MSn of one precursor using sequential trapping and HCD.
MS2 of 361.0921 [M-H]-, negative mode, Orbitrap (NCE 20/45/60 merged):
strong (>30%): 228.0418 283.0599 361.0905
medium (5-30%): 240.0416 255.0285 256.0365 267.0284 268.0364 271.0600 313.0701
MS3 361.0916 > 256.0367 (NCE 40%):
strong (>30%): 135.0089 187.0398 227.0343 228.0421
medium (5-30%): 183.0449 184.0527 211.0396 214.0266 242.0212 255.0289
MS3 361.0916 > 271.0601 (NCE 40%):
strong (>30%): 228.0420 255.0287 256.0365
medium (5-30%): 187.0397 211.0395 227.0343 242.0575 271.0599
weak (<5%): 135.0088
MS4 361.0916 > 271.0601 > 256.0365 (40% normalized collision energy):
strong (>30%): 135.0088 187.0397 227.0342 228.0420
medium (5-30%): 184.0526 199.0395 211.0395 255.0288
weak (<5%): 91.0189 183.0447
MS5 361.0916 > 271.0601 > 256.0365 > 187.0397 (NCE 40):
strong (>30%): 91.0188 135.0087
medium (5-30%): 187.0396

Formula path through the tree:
C18H17O8- -(C4H9O3)-> C14H8O5-
C18H17O8- -(C3H6O3)-> C15H11O5- -(CH3)-> C14H8O5-
Question: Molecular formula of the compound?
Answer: C18H18O8
Question: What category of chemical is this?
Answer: Organoheterocyclic compounds > Benzopyrans > 1-benzopyrans
Question: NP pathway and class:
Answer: Polyketides; Xanthones
Question: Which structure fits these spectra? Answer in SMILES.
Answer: OCC(O)C(CO)c1c(O)cc(OC)c2c(=O)c3c(O)cccc3oc12
Question: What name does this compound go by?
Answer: Secosterigmatocystin
Question: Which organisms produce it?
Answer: Bipolaris sorokiniana, Aspergillus nidulans
